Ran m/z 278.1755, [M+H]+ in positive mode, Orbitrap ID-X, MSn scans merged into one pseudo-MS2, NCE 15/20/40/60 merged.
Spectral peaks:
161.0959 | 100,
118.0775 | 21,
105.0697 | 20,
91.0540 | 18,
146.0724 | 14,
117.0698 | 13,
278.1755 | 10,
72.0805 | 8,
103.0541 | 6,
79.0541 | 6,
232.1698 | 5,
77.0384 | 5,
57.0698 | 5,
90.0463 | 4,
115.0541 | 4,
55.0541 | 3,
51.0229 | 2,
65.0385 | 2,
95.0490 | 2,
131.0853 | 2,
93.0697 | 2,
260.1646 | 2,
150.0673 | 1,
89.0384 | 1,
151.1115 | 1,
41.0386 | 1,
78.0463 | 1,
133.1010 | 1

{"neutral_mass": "277.1678", "formula": "C16H23NO3", "fragments": "161.0959 C11H13O+, 146.0724 C10H10O+, 118.0775 C9H10+, 117.0698 C9H9+, 72.0805 C4H10N+", "smiles": "CC(C)C(NC(=O)c1ccc(C(C)(C)C)cc1)C(=O)O"}
